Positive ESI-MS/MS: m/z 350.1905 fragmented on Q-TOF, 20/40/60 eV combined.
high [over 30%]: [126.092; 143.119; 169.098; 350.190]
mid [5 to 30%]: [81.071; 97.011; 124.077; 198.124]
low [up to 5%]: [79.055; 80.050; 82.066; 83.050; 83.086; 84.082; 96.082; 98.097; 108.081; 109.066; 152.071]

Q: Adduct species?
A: [M+H]+
Q: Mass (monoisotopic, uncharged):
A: 349.1824
Q: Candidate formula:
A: C18H27N3O2S
Q: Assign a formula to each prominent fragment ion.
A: 198.124 C9H16N3O2+; 169.098 C8H13N2O2+; 143.119 C7H15N2O+; 126.092 C7H12NO+; 124.077 C7H10NO+; 109.066 C7H9O+; 97.011 C5H5S+; 81.071 C6H9+
Q: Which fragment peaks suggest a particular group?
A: 84.082 = tetrahydropyridinium (piperidine type)
Q: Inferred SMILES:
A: NC(=O)CC1CCCN(C(=O)NCC2(c3cccs3)CCCC2)C1
